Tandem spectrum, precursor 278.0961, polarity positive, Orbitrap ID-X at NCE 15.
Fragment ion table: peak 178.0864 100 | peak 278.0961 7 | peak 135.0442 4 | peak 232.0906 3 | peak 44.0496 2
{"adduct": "[M+H]+", "formula": "C13H15N3O2S", "precursor_ion": "C13H16N3O2S+", "fragments": "232.0906 C12H14N3S+, 178.0864 C10H12NO2+, 135.0442 C8H7O2+", "groups": "carboxylic acid, tertiary amine, benzene ring", "smiles": "Cc1nnc(CN(C)C(C(=O)O)c2ccccc2)s1"}
